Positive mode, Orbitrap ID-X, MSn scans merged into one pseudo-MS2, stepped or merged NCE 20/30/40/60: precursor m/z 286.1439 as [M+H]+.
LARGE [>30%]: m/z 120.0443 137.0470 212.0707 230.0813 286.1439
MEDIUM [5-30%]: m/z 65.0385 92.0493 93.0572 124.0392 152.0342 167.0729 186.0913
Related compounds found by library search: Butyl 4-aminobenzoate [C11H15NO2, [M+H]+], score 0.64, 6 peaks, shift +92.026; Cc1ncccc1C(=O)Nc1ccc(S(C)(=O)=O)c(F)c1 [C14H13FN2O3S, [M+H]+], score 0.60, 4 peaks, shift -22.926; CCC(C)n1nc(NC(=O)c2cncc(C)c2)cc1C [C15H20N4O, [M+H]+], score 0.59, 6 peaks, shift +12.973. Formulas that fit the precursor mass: C8H21FN5O3P (+0.1 ppm), C17H19NO3 (+0.5 ppm), C12H22F3NOS (-2.8 ppm), C14H20FNO4 (-3.6 ppm); 13 CHNOPSFCl formulas within 5 ppm. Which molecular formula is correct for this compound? C17H19NO3. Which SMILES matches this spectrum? CCCCNc1cc(C(=O)O)ccc1Oc1ccccc1.
